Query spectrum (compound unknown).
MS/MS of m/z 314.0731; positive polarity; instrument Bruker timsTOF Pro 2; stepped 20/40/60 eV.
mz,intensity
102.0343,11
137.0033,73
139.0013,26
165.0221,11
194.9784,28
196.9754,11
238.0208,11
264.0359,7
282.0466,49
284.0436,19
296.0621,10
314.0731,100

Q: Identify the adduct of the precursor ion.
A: [M+H]+
Q: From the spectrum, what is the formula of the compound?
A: C13H16ClN3O2S
Q: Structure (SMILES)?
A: c1ccc(Cl)c(-c2nnc(N(C)CC(O)COC)s2)c1
